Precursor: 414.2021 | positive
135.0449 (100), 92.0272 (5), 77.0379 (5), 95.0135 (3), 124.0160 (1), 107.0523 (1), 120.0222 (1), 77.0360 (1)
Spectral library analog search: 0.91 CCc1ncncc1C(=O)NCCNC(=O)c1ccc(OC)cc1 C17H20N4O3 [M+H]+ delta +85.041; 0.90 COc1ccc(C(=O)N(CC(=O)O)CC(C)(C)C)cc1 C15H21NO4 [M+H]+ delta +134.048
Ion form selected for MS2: [M+H]+
Formulas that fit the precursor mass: C22H27N3O5 (-0.6 ppm), C19H31N3O5S (-8.8 ppm), C18H37FNO2PS2 (-9.5 ppm); 97 CHNOPSFCl formulas within 10 ppm
Formula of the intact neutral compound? C22H27N3O5
Top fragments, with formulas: 135.0449 C8H7O2+, 95.0135 C5H3O2+, 77.0379 C6H5+
Which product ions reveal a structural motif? 135.0449 = methylenedioxybenzyl or methoxybenzoyl; 77.0379 = phenyl
Annotation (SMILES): COc1ccccc1C(=O)NC(C(=O)N1CCN(C(=O)c2ccco2)CC1)C(C)C
Which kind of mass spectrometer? Bruker timsTOF Pro 2
Energy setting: 60 eV
Collision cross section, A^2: 189.7
